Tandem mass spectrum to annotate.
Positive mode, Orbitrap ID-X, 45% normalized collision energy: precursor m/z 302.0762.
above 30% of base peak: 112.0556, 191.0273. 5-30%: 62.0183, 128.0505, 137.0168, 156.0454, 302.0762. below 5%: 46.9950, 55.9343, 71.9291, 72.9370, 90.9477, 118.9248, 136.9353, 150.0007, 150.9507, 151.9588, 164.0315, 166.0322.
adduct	[M+H]+
formula	C15H12FN3OS
groups	amide; benzene ring; pyridine; thiazole; aryl fluoride
smiles	Cc1nc2cc(NC(=O)c3ncc(F)cc3C)ccc2s1
